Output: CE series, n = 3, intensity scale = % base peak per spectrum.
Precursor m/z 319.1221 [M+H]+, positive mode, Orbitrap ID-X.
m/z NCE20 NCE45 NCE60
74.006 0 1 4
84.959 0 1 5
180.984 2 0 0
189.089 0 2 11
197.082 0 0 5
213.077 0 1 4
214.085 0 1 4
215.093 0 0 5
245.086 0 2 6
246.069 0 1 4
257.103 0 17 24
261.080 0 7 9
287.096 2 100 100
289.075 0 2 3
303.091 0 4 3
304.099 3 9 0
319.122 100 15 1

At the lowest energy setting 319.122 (C15H19N4O2S+) is the base peak; at the highest, 287.096 (C14H15N4OS+) is.
Candidate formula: C15H18N4O2S. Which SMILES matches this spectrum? COc1ccc(NC(C)=O)cc1Nc1nc(SC)ncc1C.
